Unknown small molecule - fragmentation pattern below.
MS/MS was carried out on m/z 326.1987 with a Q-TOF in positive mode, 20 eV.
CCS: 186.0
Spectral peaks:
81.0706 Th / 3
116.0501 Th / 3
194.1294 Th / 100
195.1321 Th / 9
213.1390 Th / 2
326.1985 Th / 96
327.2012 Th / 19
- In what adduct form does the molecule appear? [M+H]+
- Mass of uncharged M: 325.1903
- Ion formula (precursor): C18H24N5O+
- What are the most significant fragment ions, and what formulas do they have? 194.1294 C10H16N3O+
- formula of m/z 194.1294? C10H16N3O+
- Which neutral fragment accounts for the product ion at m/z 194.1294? C8H8N2
- Identify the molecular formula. C18H23N5O
- RDBE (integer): 10
- Substructures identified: secondary amine, nitrile, benzene ring
- Identify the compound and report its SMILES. Cn1c(CC2CCCCC2NCc2ccc(C#N)cc2)n[nH]c1=O
